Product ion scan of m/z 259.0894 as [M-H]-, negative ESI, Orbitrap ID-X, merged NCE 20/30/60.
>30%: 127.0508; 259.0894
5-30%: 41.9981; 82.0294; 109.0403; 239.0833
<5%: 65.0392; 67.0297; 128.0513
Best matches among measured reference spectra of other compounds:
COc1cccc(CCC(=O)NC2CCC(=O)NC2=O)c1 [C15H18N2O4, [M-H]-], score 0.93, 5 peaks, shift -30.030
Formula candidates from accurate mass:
C15H17O2P (+0.2 ppm), C6H15ClF2N6O (+1.1 ppm), C11H14F2N2O3 (-2.2 ppm), C12H18FO3P (-4.2 ppm); 12 CHNOPSFCl formulas within 5 ppm
Which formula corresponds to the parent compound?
C11H14F2N2O3
Which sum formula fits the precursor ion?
C11H13F2N2O3-
Which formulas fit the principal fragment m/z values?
239.0833 C11H12FN2O3-, 127.0508 C5H7N2O2-, 109.0403 C5H5N2O-, 82.0294 C4H4NO-, 41.9981 CNO-
Diagnostic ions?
41.9981 = cyanate
Rings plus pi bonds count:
5
What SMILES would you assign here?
O=C1CCC(NC(=O)C2CCC(F)(F)C2)C(=O)N1
